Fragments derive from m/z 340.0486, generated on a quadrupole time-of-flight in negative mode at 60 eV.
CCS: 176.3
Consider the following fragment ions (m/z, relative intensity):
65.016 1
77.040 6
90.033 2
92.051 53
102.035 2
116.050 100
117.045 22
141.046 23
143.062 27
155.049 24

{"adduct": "[M-H]-", "neutral_mass": "341.0567", "formula": "C17H12ClN3O3", "name": "5-[(2-chlorophenyl)carbamoyl]-1-phenyl-1H-pyrazole-3-carboxylic acid", "smiles": "O=C(O)c1cc(C(=O)Nc2ccccc2Cl)n(-c2ccccc2)n1"}
